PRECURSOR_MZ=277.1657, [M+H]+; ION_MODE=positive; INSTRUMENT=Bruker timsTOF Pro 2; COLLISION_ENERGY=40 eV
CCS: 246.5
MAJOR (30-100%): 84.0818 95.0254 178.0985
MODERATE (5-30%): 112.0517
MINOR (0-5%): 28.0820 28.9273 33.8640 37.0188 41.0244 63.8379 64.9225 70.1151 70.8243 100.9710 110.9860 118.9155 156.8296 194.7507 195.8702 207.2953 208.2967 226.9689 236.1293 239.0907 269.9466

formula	C14H20N4O2
name	N-{1-[(cyclopropylmethyl)carbamoyl]cyclopentyl}-1H-pyrazole-3-carboxamide
smiles	O=C(NC1(C(=O)NCC2CC2)CCCC1)c1cc[nH]n1
